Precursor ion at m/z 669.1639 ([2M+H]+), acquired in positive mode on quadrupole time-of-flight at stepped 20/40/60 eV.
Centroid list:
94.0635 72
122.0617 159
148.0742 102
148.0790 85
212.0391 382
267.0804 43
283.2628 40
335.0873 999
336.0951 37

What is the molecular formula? C13H16F2N2O4S. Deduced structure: CC(=O)N(C)c1ccc(S(=O)(=O)N2CC(OC(F)F)C2)cc1. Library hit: N-(4-{[3-(difluoromethoxy)azetidin-1-yl]sulfonyl}phenyl)-N-methylacetamide.
